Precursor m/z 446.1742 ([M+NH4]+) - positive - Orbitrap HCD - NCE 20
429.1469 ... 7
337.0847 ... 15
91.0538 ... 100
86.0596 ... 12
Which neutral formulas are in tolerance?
C22H24N2O5S (-0.5 ppm), C15H18F6N6O2 (+1.9 ppm), C25H23F3OS (-4.2 ppm), C18H23F2N4O4P (-5.0 ppm); 119 CHNOPSFCl formulas within 5 ppm
MolecularFormula:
C22H24N2O5S
Looking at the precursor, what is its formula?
C22H28N3O5S+
Write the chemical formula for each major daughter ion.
429.1469 C22H25N2O5S+; 337.0847 C15H17N2O5S+; 91.0538 C7H7+; 86.0596 C4H8NO+
Identify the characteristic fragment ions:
91.0538 = benzyl/tropylium
RDBE:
12
Structure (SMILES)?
CCN1C(C(=O)N2CCOCC2)=C(OCc2ccccc2)c2ccccc2S1(=O)=O
